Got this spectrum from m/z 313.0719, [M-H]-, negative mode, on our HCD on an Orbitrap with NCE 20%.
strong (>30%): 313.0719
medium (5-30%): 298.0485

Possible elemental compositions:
C17H14O6 (+0.4 ppm), C11H7FN10O (+1.1 ppm), C12H21Cl2FN2S (+1.7 ppm), C12H14F4O5 (+4.6 ppm), C12H23ClO3S2 (+4.7 ppm); 35 CHNOPSFCl formulas within 5 ppm
Give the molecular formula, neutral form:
C17H14O6
What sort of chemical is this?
Phenylpropanoids and polyketides / Flavonoids
How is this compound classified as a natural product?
Shikimates and Phenylpropanoids; Flavonoids; Flavones
Translate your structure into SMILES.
COc1cc(O)c2c(=O)cc(-c3ccc(O)c(OC)c3)oc2c1
What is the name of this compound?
Velutin
